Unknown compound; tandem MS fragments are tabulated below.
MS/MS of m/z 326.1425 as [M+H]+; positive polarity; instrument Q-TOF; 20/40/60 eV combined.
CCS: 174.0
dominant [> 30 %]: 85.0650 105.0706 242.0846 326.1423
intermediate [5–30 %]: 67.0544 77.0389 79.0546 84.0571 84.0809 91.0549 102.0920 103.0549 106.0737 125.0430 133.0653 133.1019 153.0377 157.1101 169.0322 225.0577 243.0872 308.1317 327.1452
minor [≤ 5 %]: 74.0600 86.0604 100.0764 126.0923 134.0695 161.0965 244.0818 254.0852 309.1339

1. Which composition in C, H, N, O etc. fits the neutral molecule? C16H23NO4S
2. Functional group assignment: amide, sulfone, benzene ring
3. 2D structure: Cc1ccc(S(=O)(=O)C(C)C(=O)NCC2CCCO2)c(C)c1
